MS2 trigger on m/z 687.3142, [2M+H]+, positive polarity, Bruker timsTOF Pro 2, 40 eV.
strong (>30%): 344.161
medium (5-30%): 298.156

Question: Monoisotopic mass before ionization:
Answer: 343.1532
Question: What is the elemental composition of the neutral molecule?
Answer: C18H21N3O4
Question: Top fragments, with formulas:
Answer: 344.161 C18H22N3O4+; 298.156 C17H20N3O2+
Question: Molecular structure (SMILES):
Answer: N#CCc1cccc(C(=O)N2CCN(C3(C(=O)O)CCOC3)CC2)c1
Question: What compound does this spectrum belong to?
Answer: 3-{4-[3-(cyanomethyl)benzoyl]piperazin-1-yl}oxolane-3-carboxylic acid
